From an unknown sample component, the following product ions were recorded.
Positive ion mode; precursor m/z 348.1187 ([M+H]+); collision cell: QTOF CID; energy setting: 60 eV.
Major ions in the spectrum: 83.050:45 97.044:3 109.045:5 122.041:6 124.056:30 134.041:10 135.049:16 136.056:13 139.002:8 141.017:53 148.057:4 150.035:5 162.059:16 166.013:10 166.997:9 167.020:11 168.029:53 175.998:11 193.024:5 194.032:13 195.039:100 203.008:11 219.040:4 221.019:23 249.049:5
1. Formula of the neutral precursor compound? C17H18FN3O2S
2. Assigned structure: CC1CC1C(=O)NCCC(=O)Nc1scnc1-c1ccc(F)cc1
